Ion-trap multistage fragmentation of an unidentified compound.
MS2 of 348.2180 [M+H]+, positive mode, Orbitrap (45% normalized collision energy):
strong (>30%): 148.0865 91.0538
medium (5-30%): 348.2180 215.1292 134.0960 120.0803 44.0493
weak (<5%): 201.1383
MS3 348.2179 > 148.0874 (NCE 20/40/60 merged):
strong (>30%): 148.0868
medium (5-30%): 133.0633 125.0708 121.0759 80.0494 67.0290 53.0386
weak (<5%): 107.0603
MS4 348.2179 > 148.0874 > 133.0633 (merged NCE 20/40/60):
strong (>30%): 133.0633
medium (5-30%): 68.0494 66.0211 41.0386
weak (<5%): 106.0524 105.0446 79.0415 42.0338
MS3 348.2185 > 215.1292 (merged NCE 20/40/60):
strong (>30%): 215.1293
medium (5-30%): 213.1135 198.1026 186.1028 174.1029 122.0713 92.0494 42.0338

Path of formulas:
C21H26N5+ -(C13H16N2)-> C8H10N3+ -(CH3)-> C7H7N3+
C21H26N5+ -(C9H11N)-> C12H15N4+
{"formula": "C21H25N5", "smiles": "Cc1cc(N2CC3CN(Cc4ccccc4)CC3C2)n2nc(C)cc2n1"}
